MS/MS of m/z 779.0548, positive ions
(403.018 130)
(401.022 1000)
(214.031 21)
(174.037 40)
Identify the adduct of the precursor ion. [2M+Na]+. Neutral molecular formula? C14H13F3N2O3S2. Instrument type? Bruker timsTOF Pro 2. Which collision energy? stepped 20/40/60 eV. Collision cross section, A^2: 267.6.
